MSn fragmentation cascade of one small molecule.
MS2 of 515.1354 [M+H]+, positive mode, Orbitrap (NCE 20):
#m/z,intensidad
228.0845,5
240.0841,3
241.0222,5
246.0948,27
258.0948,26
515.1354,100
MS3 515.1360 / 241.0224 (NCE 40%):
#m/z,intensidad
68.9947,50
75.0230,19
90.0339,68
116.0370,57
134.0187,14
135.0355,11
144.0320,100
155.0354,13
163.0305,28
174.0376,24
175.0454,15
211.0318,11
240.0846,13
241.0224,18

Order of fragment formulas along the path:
C25H22F3N4O3S+, minus C15H18N2OS gives C10H4F3N2O2+
{"formula": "C25H21F3N4O3S", "smiles": "c1(-c2ccccc2)csc(C2(CNC(=O)c3cccc(-c4noc(C(F)(F)F)n4)c3)CCOCC2)n1"}
